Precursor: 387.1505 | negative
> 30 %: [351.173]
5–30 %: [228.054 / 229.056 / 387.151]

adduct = [M+Cl]-
formula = C18H28N2O3S
class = Benzenoids > Benzene and substituted derivatives > Benzenesulfonamides
smiles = c1(S(=O)(=O)N2CCCC2CCN2CCC(C)CC2)cccc(O)c1
instrument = Orbitrap ID-X
collision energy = 15% (normalized)
